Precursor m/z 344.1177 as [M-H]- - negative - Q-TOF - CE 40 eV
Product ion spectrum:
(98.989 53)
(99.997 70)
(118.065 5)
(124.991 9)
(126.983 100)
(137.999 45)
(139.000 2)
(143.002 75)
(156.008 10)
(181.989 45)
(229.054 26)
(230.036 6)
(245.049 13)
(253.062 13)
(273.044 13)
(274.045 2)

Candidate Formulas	C18H20ClN3O2 (+1.7 ppm), C14H26Cl2FNO3 (-7.0 ppm), C15H20FNO7 (+7.5 ppm), C10H21F2N5O4S (-9.4 ppm); 64 CHNOPSFCl formulas within 10 ppm
Formula	C18H20ClN3O2
Fragments	181.989 C7H3ClN2O2-, 143.002 C5H4ClN2O-, 126.983 C5H2ClNO-, 99.997 C4H3ClN-, 98.989 C4H2ClN-
Groups	amide; benzene ring; pyrrolidine; aryl chloride
Smiles	O=C(NC(Cc1ccccc1)C(=O)N1CCCC1)c1cc(Cl)c[nH]1
Name	4-chloro-N-[1-oxo-3-phenyl-1-(pyrrolidin-1-yl)propan-2-yl]-1H-pyrrole-2-carboxamide
